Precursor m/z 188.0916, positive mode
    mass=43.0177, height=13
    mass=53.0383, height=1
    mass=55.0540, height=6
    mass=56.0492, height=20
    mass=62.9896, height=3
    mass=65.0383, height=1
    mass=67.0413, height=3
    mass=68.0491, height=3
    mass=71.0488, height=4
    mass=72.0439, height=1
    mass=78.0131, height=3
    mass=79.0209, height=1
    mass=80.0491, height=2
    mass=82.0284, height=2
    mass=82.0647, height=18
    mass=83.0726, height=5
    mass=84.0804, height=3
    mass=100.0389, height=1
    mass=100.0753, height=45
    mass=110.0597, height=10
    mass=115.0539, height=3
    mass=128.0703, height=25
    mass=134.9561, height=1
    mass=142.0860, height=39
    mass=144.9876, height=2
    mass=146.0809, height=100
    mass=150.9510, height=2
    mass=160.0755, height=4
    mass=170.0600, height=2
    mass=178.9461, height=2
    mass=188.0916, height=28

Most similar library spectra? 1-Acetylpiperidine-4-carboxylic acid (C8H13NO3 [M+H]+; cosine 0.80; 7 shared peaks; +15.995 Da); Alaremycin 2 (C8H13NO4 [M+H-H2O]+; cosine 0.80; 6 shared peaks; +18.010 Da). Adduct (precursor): [M+H]+. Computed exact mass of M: 187.0845. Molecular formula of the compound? C8H13NO4. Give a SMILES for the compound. CC(=O)N1CCCC(O)(C(=O)O)C1. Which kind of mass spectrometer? Orbitrap ID-X. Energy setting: merged NCE 20/30/60.
